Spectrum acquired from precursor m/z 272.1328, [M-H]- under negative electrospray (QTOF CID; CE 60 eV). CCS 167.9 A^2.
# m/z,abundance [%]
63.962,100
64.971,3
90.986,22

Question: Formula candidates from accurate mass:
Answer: C11H17F2N5O (-0.1 ppm), C13H23NO3S (+0.8 ppm), C11H20FN5S (-8.3 ppm); 11 CHNOPSFCl formulas within 10 ppm
Question: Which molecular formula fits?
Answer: C13H23NO3S
Question: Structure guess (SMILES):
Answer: O=C(NC1CCCCCCC1)C1CCS(=O)(=O)C1
